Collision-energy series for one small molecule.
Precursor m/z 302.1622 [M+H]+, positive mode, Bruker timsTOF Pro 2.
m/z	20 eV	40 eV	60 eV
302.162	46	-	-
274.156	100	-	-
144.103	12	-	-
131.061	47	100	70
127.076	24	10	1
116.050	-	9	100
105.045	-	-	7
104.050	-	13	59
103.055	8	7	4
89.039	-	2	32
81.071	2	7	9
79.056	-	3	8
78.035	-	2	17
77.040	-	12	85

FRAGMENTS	144.103 C7H14NO2+; 127.076 C7H11O2+; 116.050 C8H6N+; 104.050 C7H6N+; 89.039 C7H5+; 78.035 C5H4N+; 77.040 C6H5+
FORMULA	C15H19N5O2
SMILES	O=C(CC1CCCOC1)NCc1ccc(-c2nnn[nH]2)cc1
NAME	2-(oxan-3-yl)-N-{[4-(1H-1,2,3,4-tetrazol-5-yl)phenyl]methyl}acetamide
